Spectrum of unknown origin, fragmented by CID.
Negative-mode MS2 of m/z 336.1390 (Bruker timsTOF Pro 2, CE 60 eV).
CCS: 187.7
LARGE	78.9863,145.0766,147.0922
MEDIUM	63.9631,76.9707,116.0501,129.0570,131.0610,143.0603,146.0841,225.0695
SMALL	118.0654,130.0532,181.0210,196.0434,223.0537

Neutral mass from [M-H]-: 336.1390 + 1.0073 = 337.1463 Da.
Formula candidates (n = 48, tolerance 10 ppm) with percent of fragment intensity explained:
C16H23N3O3S +0.8 ppm, 100%
C10H24N7O2PS +3.8 ppm, 100%
C9H20FN9O2S +5.4 ppm, 100%
Equal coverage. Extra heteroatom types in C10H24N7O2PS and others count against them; C16H23N3O3S stands (+0.8 ppm, RDBE 7).
Top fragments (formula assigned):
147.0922 C9H11N2-, loss of C7H11NO3S
145.0766 C9H9N2-, loss of C7H13NO3S
78.9863 CH3O2S-, loss of C15H19N3O
76.9707 CHO2S-, loss of C15H21N3O
63.9631 O2S-, loss of C16H22N3O
Proposed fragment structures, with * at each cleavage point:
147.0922 *Nc1cccc2c1CCN(*)C2
145.0766 *Nc1cccc2c1CCN(*)C2
78.9863 *S(C)(=O)=O
76.9707 *S(C)(=O)=O
It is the C16H23N3O3S compound drawn as CC(C)=CCNC(=O)N1CCc2c(cccc2NS(C)(=O)=O)C1.
